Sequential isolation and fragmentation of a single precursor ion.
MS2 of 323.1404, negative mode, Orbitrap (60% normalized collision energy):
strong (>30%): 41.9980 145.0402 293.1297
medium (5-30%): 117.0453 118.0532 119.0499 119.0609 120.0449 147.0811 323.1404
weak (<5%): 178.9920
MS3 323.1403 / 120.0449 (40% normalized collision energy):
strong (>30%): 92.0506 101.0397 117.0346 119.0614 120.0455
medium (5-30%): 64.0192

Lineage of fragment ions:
C19H19N2O3-, minus C12H13NO2 gives C7H6NO-
Precursor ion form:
[M-H]-
Provide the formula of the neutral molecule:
C19H20N2O3
Elucidated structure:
O=C(Nc1cnc2c(c1)COCC2)c1cccc(C2CCOC2)c1
